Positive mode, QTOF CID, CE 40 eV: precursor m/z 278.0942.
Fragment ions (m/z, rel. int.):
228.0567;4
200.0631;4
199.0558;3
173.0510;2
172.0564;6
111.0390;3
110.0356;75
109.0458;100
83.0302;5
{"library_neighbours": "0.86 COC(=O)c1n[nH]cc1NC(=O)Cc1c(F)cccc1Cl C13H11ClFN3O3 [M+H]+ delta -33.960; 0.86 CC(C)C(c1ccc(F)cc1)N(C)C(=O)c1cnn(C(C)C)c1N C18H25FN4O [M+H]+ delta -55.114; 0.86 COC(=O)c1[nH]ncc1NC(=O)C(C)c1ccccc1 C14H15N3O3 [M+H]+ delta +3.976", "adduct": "[M+H]+", "formula": "C13H12FN3O3", "diagnostic_ions": "109.0458 = fluorobenzyl", "rdbe": "9", "smiles": "COC(=O)c1n[nH]cc1NC(=O)Cc1cccc(F)c1"}
